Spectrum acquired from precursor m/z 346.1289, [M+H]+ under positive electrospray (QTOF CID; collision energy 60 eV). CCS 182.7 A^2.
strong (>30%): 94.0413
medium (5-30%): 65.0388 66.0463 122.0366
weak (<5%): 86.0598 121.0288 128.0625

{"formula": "C18H19NO6", "name": "4-[5-methyl-4-(phenoxymethyl)furan-2-carbonyl]morpholine-3-carboxylic acid", "smiles": "Cc1oc(C(=O)N2CCOCC2C(=O)O)cc1COc1ccccc1"}
